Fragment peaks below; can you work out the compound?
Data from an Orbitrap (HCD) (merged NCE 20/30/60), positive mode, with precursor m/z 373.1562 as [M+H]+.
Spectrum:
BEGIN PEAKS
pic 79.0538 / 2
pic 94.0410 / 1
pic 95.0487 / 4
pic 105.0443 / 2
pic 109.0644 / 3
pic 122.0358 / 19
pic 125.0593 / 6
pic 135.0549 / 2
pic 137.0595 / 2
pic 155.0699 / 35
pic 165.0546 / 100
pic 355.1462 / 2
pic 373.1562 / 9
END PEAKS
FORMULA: C20H21FN2O4
GROUPS: amide, lactam, methoxy, benzene ring, aryl fluoride
SMILES: COc1cc(OC)cc(C(=O)NCC2CC(=O)N(c3ccc(F)cc3)C2)c1
